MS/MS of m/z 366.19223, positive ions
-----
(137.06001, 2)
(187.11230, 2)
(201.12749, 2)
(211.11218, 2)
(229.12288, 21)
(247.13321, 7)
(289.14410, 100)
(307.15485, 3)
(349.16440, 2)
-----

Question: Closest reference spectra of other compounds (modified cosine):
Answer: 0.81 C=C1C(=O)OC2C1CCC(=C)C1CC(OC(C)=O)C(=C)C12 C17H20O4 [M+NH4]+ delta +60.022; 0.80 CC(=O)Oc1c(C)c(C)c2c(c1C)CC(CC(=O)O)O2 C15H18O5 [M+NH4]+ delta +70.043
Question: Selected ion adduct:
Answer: [M+NH4]+
Question: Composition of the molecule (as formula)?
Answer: C19H24O6
Question: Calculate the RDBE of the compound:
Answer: 8
Question: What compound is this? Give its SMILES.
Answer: CC(=O)OC1CCC(C)C2(C)C(OC(C)=O)c3c(C)coc3C(=O)C12
Question: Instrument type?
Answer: Orbitrap ID-X
Question: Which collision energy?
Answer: 20% (normalized)
